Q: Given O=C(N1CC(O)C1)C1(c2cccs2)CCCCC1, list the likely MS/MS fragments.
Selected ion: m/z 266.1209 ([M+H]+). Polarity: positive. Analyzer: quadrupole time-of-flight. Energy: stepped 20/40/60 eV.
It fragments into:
{"peakList": [[81.070, 10, "C6H9+"], [97.011, 100, "C5H5S+"], [100.040, 10, "C4H6NO2+"], [123.027, 5, "C7H7S+"], [165.074, 84, "C10H13S+"], [182.118, 7, "C10H16NO2+"], [266.122, 56, "C14H20NO2S+"]]}
CCS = 158.1
